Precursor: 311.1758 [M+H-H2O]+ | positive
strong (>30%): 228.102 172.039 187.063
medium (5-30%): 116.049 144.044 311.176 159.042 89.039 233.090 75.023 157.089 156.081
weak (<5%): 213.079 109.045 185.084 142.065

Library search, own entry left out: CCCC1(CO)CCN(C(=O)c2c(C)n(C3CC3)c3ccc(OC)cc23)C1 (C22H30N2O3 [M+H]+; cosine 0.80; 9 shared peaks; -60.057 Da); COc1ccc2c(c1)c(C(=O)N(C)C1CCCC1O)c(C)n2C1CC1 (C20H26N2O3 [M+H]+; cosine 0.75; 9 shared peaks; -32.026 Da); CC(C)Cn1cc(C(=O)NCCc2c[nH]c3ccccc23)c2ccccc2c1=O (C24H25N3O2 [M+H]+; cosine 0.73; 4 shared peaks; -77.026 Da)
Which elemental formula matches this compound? C19H24N2O3
Formula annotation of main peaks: 228.102 C14H14NO2+, 213.079 C13H11NO2+, 187.063 C11H9NO2+, 157.089 C11H11N+, 156.081 C11H10N+
Product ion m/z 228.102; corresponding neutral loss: C5H9N
Annotation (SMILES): COc1ccc2c(c1)c(C(=O)NCC(O)C1CC1)c(C)n2C1CC1
MS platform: Orbitrap ID-X, MSn scans merged into one pseudo-MS2
Collision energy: NCE 20/30/40/60 merged
